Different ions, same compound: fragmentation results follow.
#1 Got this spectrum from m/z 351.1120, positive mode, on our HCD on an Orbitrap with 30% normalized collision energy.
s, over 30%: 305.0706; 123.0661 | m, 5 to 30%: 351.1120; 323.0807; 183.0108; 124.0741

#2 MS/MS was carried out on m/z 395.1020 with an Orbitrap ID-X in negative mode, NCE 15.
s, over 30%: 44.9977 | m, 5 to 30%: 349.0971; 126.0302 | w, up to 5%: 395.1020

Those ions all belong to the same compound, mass 350.1047 from 351.1120 as [M+H]+; 350.1038 from 395.1020 as [M+HCOO]-.
Question: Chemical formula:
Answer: C15H18N4O4S
Question: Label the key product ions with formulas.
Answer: from the [M+H]+ precursor, 323.0807 C13H15N4O4S+; 305.0706 C13H13N4O3S+; 183.0108 C8H7O3S+; 124.0741 C5H8N4+; 123.0661 C5H7N4+
Question: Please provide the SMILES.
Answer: CCOC(=O)c1cc(S(=O)(=O)N2CCn3cnnc3C2)ccc1C
